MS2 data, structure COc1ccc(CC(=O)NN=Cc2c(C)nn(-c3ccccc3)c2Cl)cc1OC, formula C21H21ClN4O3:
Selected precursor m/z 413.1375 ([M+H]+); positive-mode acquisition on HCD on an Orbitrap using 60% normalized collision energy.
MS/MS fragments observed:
dominant:
95.0490	138.0104	151.0752
intermediate:
77.0384	105.0445	107.0490	148.0391	155.0602	163.0627	193.0526	218.0480
minor:
53.0385	91.0540	108.0568	135.0440	136.0518	142.0525	183.0791	205.0527	235.0745
